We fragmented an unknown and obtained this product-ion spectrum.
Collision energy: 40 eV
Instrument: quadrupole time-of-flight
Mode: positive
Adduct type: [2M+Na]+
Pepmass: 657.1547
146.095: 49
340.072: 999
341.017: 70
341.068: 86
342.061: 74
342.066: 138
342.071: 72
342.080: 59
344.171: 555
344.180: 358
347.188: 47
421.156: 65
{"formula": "C17H16ClNO3", "smiles": "COc1cc(Cl)cc(C(=O)NCC2Cc3ccccc3O2)c1"}
